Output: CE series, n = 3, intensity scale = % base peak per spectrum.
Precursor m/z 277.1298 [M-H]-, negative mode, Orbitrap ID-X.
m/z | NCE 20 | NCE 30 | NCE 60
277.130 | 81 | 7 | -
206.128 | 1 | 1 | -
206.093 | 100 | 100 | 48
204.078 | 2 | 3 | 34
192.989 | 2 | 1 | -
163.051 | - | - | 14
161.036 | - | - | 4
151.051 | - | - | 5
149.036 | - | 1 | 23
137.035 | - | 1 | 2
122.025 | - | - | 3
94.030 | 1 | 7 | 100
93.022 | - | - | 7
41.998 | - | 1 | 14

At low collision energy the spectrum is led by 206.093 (C10H12N3O2-); at high energy, 94.030 (C5H4NO-) takes over.
Fragments	206.093 C10H12N3O2-; 204.078 C10H10N3O2-; 163.051 C8H7N2O2-; 149.036 C7H5N2O2-; 94.030 C5H4NO-; 41.998 CNO-
Formula	C13H18N4O3
Smiles	N1(C(=O)NCC)CCN(C(=O)c2cncc(O)c2)CC1
